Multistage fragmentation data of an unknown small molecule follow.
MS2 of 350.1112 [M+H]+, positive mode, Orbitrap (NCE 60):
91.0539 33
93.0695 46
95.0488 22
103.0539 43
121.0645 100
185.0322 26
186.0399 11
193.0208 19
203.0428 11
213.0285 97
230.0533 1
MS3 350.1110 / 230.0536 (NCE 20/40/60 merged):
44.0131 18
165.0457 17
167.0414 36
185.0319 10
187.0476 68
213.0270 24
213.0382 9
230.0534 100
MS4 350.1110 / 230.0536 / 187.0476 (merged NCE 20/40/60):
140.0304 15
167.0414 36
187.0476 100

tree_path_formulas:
C17H15F3N3O2+, minus C8H8O gives C9H7F3N3O+, minus CHNO gives C8H6F3N2+
1. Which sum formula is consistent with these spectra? C17H14F3N3O2
2. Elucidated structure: O=C(NCCc1ccc(O)cc1)c1ccc2nc(C(F)(F)F)[nH]c2c1
